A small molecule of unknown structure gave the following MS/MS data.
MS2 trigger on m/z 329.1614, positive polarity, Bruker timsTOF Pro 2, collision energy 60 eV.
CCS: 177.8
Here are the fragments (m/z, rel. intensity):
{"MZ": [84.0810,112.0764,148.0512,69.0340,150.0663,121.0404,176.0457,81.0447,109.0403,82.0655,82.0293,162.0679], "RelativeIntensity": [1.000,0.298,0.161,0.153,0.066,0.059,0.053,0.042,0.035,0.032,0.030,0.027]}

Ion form [M+H]+; neutral M computed as 329.1614 - 1.0073 = 328.1541.
Accurate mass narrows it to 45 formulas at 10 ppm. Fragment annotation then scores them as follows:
C10H20N10OS -0.3 ppm, 100%
C17H20N4O3 +1.8 ppm, 100%
C15H25N2O4P -3.3 ppm, 100%
Fragment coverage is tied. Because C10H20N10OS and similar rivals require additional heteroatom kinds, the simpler C17H20N4O3 is chosen (+1.8 ppm; RDBE 10).
Here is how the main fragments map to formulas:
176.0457 C8H6N3O2+, loss of C9H15NO
150.0663 C7H8N3O+, loss of C10H13NO2
148.0512 C7H6N3O+, loss of C10H15NO2
121.0404 C6H5N2O+, loss of C11H16N2O2
112.0764 C6H10NO+, loss of C11H11N3O2
84.0810 C5H10N+, loss of C12H11N3O3; tetrahydropyridinium (piperidine type)
82.0655 C5H8N+, loss of C12H13N3O3
69.0340 C4H5O+, loss of C13H16N4O2
Answer: C17H20N4O3, Cc1noc2ncc(NC(=O)C3CCCN(C(=O)C4CC4)C3)cc12
